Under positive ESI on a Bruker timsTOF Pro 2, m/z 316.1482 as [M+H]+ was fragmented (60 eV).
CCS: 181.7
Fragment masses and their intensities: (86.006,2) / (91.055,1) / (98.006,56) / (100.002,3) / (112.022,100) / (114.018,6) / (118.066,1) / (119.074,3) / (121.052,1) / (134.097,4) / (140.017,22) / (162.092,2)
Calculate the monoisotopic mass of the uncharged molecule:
315.1405
Looking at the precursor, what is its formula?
C17H22N3OS+
Note: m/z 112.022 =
C5H6NS+
What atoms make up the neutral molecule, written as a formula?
C17H21N3OS
Compound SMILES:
Cc1cccc(N2CCN(C(=O)CCc3nccs3)CC2)c1
